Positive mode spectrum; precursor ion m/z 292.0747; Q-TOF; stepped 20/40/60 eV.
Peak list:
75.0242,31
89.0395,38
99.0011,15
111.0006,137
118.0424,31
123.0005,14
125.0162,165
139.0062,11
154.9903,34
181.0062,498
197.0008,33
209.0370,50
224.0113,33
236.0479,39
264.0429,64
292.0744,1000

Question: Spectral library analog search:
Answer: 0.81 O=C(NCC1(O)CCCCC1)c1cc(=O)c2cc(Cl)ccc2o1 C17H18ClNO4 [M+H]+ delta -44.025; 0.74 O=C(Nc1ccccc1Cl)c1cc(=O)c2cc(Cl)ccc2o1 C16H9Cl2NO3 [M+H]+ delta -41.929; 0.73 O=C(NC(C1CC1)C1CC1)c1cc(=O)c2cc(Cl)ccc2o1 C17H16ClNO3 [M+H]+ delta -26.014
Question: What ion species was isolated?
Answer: [M+H]+
Question: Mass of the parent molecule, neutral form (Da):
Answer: 291.0662
Question: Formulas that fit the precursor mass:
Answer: C13H10F5NO (-2.9 ppm), C7H16Cl2FN5O2 (+3.1 ppm), C15H14ClNO3 (+4.1 ppm), C13H10FN3O4 (+6.5 ppm); 48 CHNOPSFCl formulas within 10 ppm
Question: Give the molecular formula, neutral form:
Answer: C15H14ClNO3
Question: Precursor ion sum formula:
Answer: C15H15ClNO3+
Question: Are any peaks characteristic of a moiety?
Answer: 125.0162 = chlorobenzyl
Question: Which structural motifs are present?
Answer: amide; benzene ring; aryl chloride
Question: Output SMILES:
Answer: O=C(NCC1CCC1)c1cc(=O)c2cc(Cl)ccc2o1
Question: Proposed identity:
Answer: 6-chloro-N-(cyclobutylmethyl)-4-oxo-4H-chromene-2-carboxamide
